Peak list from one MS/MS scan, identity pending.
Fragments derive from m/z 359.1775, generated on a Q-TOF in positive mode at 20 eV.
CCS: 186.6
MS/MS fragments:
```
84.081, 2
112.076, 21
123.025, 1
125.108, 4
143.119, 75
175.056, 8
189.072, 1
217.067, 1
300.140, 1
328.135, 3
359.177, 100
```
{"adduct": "[M+H]+", "neutral_mass": "358.1693", "formula": "C20H23FN2O3", "rdbe": "10", "groups": "amide; benzene ring; piperidine; furan; aryl fluoride", "smiles": "CNC(=O)C1CCN(C(=O)CCc2ccc(-c3ccccc3F)o2)CC1"}
